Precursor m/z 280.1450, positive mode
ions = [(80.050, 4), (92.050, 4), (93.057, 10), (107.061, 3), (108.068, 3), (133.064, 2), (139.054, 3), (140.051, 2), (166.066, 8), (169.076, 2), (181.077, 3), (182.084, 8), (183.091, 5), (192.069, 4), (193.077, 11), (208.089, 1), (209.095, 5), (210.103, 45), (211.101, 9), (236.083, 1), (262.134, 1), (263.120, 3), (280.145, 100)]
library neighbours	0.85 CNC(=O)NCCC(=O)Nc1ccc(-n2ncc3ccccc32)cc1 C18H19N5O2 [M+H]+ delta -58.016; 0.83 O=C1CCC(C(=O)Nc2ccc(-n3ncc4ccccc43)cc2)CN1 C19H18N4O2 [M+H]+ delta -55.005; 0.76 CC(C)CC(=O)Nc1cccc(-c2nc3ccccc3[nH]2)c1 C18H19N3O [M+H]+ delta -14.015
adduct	[M+H]+
candidate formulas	C17H17N3O (+2.0 ppm), C9H21N5O3S (+4.3 ppm), C7H18FN9S (-4.5 ppm), C16H22ClNO (-4.5 ppm); 15 CHNOPSFCl formulas within 10 ppm
formula	C17H17N3O
fragments	210.103 C13H12N3+; 193.077 C13H9N2+; 192.069 C13H8N2+; 93.057 C6H7N+; 92.050 C6H6N+
name	N-[4-(1H-indazol-1-yl)phenyl]butanamide
smiles	c1nn(-c2ccc(NC(=O)CCC)cc2)c2ccccc12
instrument	Bruker timsTOF Pro 2
collision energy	stepped 20/40/60 eV
ccs	172.4
